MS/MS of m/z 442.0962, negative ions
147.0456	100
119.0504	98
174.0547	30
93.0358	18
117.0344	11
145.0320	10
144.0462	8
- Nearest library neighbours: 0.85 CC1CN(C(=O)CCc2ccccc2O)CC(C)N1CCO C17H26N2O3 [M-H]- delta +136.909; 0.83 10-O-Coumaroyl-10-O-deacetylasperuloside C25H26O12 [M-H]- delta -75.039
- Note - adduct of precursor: [M+HCOO]-
- Determine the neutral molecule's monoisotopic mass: 397.0984
- MolecularFormula: C21H19NO5S
- Structure, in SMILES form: O=C(c1cc2ccccc2oc1=O)N(Cc1ccccc1)C1CCS(=O)(=O)C1
- Any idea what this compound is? N-benzyl-N-(1,1-dioxo-1lambda6-thiolan-3-yl)-2-oxo-2H-chromene-3-carboxamide
- Instrument: Bruker timsTOF Pro 2
- Energy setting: 60 eV
- CCS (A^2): 199.9
